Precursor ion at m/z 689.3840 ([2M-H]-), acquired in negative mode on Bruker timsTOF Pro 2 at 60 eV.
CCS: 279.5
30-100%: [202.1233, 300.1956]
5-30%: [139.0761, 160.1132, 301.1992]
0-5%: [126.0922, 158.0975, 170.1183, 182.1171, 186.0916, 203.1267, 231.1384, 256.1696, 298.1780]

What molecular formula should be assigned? C20H27NO4
Assign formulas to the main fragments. 300.1956 C19H26NO2-; 298.1780 C19H24NO2-; 256.1696 C17H22NO-; 202.1233 C13H16NO-; 182.1171 C10H16NO2-; 170.1183 C9H16NO2-; 160.1132 C11H14N-; 139.0761 C8H11O2-
RDBE: 8
Structure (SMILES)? CC1CCC(CCC(=O)N2CCC(C(=O)O)(c3ccccc3)CC2)O1
